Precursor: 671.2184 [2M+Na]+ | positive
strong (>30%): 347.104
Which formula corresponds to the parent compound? C15H20N2O4S. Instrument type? Bruker timsTOF Pro 2. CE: stepped 20/40/60 eV. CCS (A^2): 256.7.
